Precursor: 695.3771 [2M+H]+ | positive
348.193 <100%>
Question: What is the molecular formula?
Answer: C18H25N3O4
Question: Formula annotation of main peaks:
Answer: 348.193 C18H26N3O4+
Question: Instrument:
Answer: Bruker timsTOF Pro 2
Question: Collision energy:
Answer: 20 eV
Question: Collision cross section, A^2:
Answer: 265.0
